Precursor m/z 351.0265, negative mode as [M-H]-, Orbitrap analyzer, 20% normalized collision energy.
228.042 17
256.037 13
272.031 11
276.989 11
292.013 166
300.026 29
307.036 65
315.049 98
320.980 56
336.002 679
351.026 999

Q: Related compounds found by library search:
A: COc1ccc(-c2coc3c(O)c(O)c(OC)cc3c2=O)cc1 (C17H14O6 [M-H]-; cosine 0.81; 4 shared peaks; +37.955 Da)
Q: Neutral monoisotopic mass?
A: 352.0350
Q: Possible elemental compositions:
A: C16H13ClO7 (-3.4 ppm), C20H13ClO2S (+3.7 ppm), C11H9N6O6P (+4.7 ppm); 78 CHNOPSFCl formulas within 5 ppm
Q: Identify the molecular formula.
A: C16H13ClO7
Q: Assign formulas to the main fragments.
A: 336.002 C15H9ClO7-; 320.980 C14H6ClO7-; 315.049 C16H11O7-; 307.036 C15H12ClO5-; 292.013 C14H9ClO5-
Q: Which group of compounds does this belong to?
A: Phenylpropanoids and polyketides / Isocoumarins and derivatives
Q: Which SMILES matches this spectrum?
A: COC1=C(Cl)C(C)(O)c2c(oc(=O)c3c(O)cc(OC)cc23)C1=O
Q: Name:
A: (1R)-2-chloro-1,7-dihydroxy-3,9-dimethoxy-1-methylbenzo[c]chromene-4,6-dione
Q: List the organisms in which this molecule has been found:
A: Rhizopycnis vagum
